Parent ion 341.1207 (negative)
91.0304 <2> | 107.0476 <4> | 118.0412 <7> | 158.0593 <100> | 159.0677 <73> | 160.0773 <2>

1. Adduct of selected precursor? [M-H]-
2. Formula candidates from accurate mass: C15H23ClN4OS (-0.4 ppm), C16H18N6OS (+5.0 ppm), C18H19ClN4O (+9.5 ppm); 72 CHNOPSFCl formulas within 10 ppm
3. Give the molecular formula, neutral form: C16H18N6OS
4. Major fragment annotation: 159.0677 C8H7N4-, 118.0412 C6H4N3-
5. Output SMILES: Cc1cnc(C(C)CNC(=O)Nc2ccc(-n3cccn3)nc2)s1
6. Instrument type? Bruker timsTOF Pro 2
7. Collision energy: 60 eV
8. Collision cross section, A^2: 190.1
